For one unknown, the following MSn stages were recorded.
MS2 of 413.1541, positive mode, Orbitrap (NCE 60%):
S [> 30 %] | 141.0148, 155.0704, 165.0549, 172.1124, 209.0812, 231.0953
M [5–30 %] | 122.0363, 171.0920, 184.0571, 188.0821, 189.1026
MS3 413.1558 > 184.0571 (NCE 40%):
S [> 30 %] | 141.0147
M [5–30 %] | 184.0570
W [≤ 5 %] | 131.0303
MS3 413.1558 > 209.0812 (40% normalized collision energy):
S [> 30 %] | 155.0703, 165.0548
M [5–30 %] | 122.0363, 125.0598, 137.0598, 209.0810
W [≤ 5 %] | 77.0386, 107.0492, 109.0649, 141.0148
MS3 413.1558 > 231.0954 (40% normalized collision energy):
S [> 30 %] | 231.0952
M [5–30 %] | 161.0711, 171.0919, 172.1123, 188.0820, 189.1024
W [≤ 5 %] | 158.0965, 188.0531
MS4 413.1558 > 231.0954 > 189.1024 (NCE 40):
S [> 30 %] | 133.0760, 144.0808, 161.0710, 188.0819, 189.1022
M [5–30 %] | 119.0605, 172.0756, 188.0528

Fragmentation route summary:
C22H25N2O4S+ -(C11H12N2S)-> C11H13O4+
C22H25N2O4S+ -(C9H10O4)-> C13H15N2S+
{"adduct": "[M+H]+", "formula": "C22H24N2O4S", "smiles": "COc1cc(OC)cc(C(=O)OCCSc2nc(C)c3cc(C)c(C)cc3n2)c1"}
